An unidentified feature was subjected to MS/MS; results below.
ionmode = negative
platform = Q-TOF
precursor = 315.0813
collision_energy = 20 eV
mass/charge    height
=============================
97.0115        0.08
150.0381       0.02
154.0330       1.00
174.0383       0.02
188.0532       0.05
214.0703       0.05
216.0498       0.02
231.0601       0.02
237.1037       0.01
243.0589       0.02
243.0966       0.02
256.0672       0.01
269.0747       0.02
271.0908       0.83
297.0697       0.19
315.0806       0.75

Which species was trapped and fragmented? [M-H]-
Molecular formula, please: C16H16N2O3S
What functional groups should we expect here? carboxylic acid; amide; benzene ring; thiazole
Putative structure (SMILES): c1ccc(C)c(-c2nc(C(=O)N(CC(=O)O)C3CC3)cs2)c1
